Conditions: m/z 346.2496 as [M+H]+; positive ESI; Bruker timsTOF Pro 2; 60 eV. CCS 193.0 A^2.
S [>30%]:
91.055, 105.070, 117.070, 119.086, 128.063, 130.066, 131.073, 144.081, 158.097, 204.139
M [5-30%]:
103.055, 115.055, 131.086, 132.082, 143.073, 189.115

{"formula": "C20H31N3O2", "smiles": "Cc1ccc(C(CN2CCOCC2)NCC(=O)NC2CCCC2)cc1", "name": "N-cyclopentyl-2-{[1-(4-methylphenyl)-2-(morpholin-4-yl)ethyl]amino}acetamide"}
